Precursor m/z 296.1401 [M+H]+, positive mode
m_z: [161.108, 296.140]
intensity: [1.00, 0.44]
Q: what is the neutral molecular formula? C17H17N3O2. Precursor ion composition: C17H18N3O2+. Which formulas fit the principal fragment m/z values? 161.108 C10H13N2+. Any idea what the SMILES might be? c1cncc(C2CCN(Cc3cc(-c4ccco4)on3)C2)c1. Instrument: Bruker timsTOF Pro 2. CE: 20 eV. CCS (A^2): 172.6.
